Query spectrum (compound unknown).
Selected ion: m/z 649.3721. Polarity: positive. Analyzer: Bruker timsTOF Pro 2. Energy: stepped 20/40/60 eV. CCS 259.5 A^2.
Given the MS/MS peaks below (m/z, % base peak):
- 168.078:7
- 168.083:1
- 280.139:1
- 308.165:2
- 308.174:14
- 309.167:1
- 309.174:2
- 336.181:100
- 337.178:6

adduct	[2M+Na]+
formula	C17H23N5O
smiles	C(=O)(Cn1nnnc1CCCc1ccccc1)NCC1CCC1
